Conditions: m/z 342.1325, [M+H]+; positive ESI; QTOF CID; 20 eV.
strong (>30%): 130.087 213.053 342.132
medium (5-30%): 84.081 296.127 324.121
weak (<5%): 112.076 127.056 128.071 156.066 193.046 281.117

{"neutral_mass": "341.1239", "precursor_ion": "C17H19F3NO3+", "fragments": "213.053 C11H8F3O+, 130.087 C6H12NO2+, 84.081 C5H10N+", "formula": "C17H18F3NO3", "rdbe": "8", "groups": "carboxylic acid, amide, benzene ring, pyrrolidine, trifluoromethyl", "smiles": "CC1(C(=O)O)CCN(C(=O)C2CC2c2ccc(C(F)(F)F)cc2)C1"}
